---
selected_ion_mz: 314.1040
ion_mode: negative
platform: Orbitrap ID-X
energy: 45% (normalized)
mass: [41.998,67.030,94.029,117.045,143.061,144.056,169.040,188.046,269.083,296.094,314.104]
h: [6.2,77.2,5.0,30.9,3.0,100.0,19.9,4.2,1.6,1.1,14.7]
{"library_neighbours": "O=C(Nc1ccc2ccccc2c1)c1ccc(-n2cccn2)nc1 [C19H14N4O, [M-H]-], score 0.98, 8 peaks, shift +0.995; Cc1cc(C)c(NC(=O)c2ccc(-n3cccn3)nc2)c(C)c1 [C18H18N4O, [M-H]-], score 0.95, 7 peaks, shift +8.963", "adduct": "[M-H]-", "neutral_mass": "315.1120", "candidate_formulas": "C8H19FN5O5P (+1.6 ppm), C13H13F4N5 (+1.8 ppm), C10H14F5N5O (-1.8 ppm), C18H13N5O (-2.3 ppm), C9H21N3O7S (+4.0 ppm); 19 CHNOPSFCl formulas within 5 ppm", "formula": "C18H13N5O", "precursor_ion": "C18H12N5O-", "diagnostic_ions": "41.998 = cyanate", "smiles": "O=C(Nc1cccc2ncccc12)c1ccc(-n2cccn2)nc1"}
